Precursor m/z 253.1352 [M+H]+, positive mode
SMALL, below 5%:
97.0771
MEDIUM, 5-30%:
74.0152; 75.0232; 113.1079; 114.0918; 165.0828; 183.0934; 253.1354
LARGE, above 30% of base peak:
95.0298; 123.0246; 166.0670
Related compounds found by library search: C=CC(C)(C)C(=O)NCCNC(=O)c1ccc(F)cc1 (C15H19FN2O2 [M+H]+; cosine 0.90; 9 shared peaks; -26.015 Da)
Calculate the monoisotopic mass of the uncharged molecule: 252.1274
Which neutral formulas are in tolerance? C15H21ClO (-0.7 ppm), C13H17FN2O2 (+2.1 ppm), C12H22ClFO2 (-5.2 ppm), C8H18ClFN6 (+5.4 ppm), C13H20N2OS (-6.8 ppm); 12 CHNOPSFCl formulas within 10 ppm
Proposed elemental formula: C13H17FN2O2
Hydrogen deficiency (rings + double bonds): 6
Report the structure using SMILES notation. CC(C)C(=O)NCCNC(=O)c1ccc(F)cc1
What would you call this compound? N-{2-[(4-fluorophenyl)formamido]ethyl}-2-methylpropanamide
Instrument: Bruker timsTOF Pro 2
Which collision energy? 20/40/60 eV combined
Collision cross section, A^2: 159.2
